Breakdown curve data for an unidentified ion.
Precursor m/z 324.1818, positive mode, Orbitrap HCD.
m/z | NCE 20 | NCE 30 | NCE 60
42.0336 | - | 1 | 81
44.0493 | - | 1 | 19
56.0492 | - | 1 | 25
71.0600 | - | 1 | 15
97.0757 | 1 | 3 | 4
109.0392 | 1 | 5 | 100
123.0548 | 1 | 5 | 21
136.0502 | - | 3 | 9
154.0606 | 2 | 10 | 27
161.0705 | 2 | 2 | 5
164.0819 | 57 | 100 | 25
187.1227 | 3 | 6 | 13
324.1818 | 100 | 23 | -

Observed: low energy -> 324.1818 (C18H22N5O+) base peak; high energy -> 109.0392 (C5H5N2O+) base peak.
1. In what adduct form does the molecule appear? [M+H]+
2. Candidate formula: C18H21N5O
3. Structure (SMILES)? CC(C)c1nc2ccccc2n1C1CN(c2cc(=O)n(C)cn2)C1
